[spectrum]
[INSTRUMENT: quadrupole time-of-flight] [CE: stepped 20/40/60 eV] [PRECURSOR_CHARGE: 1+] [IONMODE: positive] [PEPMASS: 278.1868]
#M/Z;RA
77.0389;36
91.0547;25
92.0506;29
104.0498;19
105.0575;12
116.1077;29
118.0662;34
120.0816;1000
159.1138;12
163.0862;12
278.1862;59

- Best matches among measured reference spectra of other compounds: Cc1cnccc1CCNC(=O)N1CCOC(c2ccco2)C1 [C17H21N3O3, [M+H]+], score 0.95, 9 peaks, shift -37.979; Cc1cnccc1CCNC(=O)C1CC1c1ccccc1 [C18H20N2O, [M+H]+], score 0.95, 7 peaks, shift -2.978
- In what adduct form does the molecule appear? [M+H]+
- Possible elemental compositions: C15H23N3O2 (+1.8 ppm), C12H24FN3O3 (-2.3 ppm), C14H28ClNO2 (-4.8 ppm), C10H24ClN7 (+4.9 ppm), C8H20FN9O (+7.4 ppm); 7 CHNOPSFCl formulas within 10 ppm
- Composition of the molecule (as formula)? C15H23N3O2
- Detected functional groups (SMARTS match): urea; pyridine; morpholine
- Structure, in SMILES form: CCC1CN(C(=O)NCCc2ccncc2C)CCO1
